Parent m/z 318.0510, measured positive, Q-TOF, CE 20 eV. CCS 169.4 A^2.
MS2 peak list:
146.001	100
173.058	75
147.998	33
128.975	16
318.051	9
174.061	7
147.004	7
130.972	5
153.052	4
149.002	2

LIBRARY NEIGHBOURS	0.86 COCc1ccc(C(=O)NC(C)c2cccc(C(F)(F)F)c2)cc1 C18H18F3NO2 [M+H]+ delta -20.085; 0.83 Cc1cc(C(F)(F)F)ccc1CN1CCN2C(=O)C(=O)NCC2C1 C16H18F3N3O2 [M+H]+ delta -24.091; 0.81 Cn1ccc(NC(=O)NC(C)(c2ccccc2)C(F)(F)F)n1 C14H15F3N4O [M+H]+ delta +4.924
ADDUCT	[M+H]+
FORMULA	C14H11ClF3NO2
FRAGMENTS	173.058 C9H8F3+; 146.001 C5H5ClNO2+; 128.975 C5H2ClO2+
SMILES	CC(NC(=O)c1ccc(Cl)o1)c1ccc(C(F)(F)F)cc1
